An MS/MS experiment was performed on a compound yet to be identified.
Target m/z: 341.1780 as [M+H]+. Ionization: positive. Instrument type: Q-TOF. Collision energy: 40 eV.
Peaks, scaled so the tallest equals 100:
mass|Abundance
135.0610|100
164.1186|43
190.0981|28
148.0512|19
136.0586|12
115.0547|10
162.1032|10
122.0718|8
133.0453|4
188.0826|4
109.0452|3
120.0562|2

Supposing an [M+H]+ ion, M works out to 341.1780 - 1.0073 = 340.1707 Da.
Even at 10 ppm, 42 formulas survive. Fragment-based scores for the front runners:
C16H22F2N4O2 -1.1 ppm, 95%
C19H21FN4O +2.3 ppm, 95%
C16H25FN4OS -7.6 ppm, 95%
The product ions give C19H21FN4O and C16H22F2N4O2 the same support; formula: C19H21FN4O (+2.3 ppm, RDBE 11).
Fragment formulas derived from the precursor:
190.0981 C10H12N3O+, loss of C9H10FN
164.1186 C9H14N3+, loss of C10H8FNO
148.0512 C7H6N3O+, loss of C12H16FN
135.0610 C9H8F+, loss of C10H14N4O
115.0547 C9H7+, loss of C10H15FN4O
Confirmed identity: 3-(5-fluoro-2,3-dihydro-1H-inden-1-yl)-1-[2-(pyrrolidin-1-yl)pyridin-3-yl]urea, C19H21FN4O, O=C(Nc1cccnc1N1CCCC1)NC1CCc2cc(F)ccc21
